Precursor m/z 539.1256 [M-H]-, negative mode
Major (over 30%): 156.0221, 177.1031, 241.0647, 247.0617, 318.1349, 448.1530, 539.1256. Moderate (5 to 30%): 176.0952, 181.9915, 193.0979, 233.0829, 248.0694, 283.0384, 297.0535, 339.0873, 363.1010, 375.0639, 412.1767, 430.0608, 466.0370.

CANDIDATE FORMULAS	C28H23F3N2O4S (-0.3 ppm), C26H34ClO4PS2 (+0.8 ppm), C31H22F6S (-3.3 ppm), C25H25ClN6O4S (-3.3 ppm); 333 CHNOPSFCl formulas within 5 ppm
FORMULA	C25H25ClN6O4S
PRECURSOR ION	C25H24ClN6O4S-
FRAGMENTS	466.0370 C21H13ClN5O4S-, 233.0829 C14H9N4-, 181.9915 C7H4NO3S-, 177.1031 C10H13N2O-, 156.0221 C7H7ClNO-
CLASS	Carboxylic acids and derivatives / Amino acids, peptides, and analogues
GROUPS	amide, methoxy, primary amine, aniline nitrogen, sulfonamide, benzene ring, aryl chloride
SMILES	COc1ccc(Cl)c(Nc2nc3ccccc3nc2NS(=O)(=O)c2cccc(NC(=O)C(C)(C)N)c2)c1
NAME	Pilaralisib
INSTRUMENT	Orbitrap ID-X
COLLISION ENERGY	NCE 45
